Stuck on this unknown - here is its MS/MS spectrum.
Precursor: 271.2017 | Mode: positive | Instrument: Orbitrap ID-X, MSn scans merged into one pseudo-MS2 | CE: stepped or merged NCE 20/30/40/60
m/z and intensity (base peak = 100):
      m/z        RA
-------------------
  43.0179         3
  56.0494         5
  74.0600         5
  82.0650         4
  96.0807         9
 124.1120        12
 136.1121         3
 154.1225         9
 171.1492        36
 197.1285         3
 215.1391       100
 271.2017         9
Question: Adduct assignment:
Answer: [M+H]+
Question: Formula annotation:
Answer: C14H26N2O3
Question: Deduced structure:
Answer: CC1OCC2(CCNCC2)C1NC(=O)OC(C)(C)C
